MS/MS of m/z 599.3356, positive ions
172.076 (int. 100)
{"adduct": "[2M+H]+", "formula": "C17H21N3O2", "fragments": "172.076 C11H10NO+", "rdbe": "9", "smiles": "CCn1cc(C(=O)NCC2CCCC(=O)N2)c2ccccc21", "name": "1-ethyl-N-{[(2R)-6-oxopiperidin-2-yl]methyl}-1H-indole-3-carboxamide", "instrument": "Bruker timsTOF Pro 2", "collision_energy": "60 eV", "ccs": "237.7"}
